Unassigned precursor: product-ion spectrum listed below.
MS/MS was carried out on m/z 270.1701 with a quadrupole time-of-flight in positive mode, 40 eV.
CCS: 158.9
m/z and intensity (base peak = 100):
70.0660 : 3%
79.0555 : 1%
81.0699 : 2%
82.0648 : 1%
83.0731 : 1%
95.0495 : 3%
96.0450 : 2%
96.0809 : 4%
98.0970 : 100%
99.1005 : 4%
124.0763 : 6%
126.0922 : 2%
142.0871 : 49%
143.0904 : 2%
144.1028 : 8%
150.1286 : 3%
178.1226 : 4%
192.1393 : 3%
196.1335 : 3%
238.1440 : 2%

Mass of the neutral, [M+H]+ basis: 270.1701 - 1.0073 = 269.1628 Da
11 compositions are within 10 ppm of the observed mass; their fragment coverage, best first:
C14H23NO4 +0.4 ppm, 87%
C12H20FN5O -8.8 ppm, 63%
C8H24N5O3P +4.3 ppm, 60%
C7H20FN7O3 +6.2 ppm, 60%
Discriminating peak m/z 142.0871: C14H23NO4 explains as C7H12NO2+; C12H20FN5O has no candidate.
Since C14H23NO4 explains more fragment intensity than any rival, it was chosen (+0.4 ppm, RDBE 4).
Product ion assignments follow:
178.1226 C11H16NO+, loss of C3H8O3
144.1028 C7H14NO2+, loss of C7H10O2
142.0871 C7H12NO2+, loss of C7H12O2
124.0763 C7H10NO+, loss of C7H14O3
98.0970 C6H12N+, loss of C8H12O4
96.0809 C6H10N+, loss of C8H14O4
70.0660 C4H8N+, loss of C10H16O4
The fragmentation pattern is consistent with COC1(CC(=O)N2CCCC(C)(C(=O)O)C2)CCC1, formula C14H23NO4.
